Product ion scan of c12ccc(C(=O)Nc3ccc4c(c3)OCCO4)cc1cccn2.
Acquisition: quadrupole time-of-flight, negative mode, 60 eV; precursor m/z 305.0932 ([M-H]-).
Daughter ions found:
m (5–30 %): 79.0188 [C5H3O-]
s (> 30 %): 93.0217 [C5H3NO-],95.0139,105.0217 [C6H3NO-],120.0086 [C6H2NO2-],121.0167 [C6H3NO2-],128.0506 [C9H6N-],149.0113 [C7H3NO3-],152.0503,178.0664,195.0568,206.0491,219.0561,221.0722,248.0594 [C15H8N2O2-],249.0670 [C15H9N2O2-]
